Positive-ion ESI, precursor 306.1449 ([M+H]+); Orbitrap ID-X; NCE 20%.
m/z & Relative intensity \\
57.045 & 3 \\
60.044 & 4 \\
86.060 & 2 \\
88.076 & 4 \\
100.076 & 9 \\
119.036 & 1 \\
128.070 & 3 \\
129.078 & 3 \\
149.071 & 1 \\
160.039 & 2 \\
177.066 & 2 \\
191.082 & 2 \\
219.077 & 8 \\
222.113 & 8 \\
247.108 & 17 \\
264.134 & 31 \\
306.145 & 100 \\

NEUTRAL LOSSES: C2H2O (ketene) to 264.134
FORMULA: C15H19N3O4
RDBE: 8
GROUPS: amide; benzene ring; morpholine
SMILES: C1COCCN1C(=O)COc1ccc(C=NNC(C)=O)cc1
